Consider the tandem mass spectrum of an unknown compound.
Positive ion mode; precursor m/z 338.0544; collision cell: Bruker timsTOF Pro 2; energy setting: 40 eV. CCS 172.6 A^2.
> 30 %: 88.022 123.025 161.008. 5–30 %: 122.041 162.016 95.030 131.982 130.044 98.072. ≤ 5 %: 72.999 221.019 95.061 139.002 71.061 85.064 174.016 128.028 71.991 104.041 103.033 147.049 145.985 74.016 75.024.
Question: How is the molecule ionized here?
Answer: [M+H]+
Question: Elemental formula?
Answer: C13H12FN5OS2
Question: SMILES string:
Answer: CN(C)c1nnc(SCc2noc(-c3ccc(F)cc3)n2)s1
